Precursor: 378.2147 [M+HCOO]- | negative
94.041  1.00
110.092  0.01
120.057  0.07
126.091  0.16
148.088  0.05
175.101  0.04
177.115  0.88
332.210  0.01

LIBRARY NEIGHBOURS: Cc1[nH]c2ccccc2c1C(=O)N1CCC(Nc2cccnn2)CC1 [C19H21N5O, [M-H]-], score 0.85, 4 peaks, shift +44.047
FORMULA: C17H27N5O2
SMILES: CC(NC(=O)C(C)(C)C)C(=O)N1CCC(Nc2cccnn2)CC1
NAME: 2,2-dimethyl-N-(1-oxo-1-{4-[(pyridazin-3-yl)amino]piperidin-1-yl}propan-2-yl)propanamide
INSTRUMENT: Bruker timsTOF Pro 2
COLLISION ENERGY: 60 eV
CCS: 191.1
